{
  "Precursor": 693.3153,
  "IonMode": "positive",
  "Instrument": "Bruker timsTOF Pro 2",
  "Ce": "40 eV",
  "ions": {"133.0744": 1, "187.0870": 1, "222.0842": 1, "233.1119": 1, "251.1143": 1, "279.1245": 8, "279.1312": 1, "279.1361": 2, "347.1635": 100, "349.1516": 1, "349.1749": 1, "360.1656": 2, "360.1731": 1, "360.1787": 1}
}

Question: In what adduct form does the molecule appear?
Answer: [2M+H]+
Question: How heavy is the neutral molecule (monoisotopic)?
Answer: 346.1542
Question: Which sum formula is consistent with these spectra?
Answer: C19H18N6O
Question: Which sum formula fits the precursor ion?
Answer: C38H37N12O2+
Question: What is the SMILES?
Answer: CCn1nnc2cc(C(=O)Nc3cccc(Cn4ccnc4)c3)ccc21
Question: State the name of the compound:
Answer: 1-ethyl-N-{3-[(1H-imidazol-1-yl)methyl]phenyl}-1H-1,2,3-benzotriazole-5-carboxamide
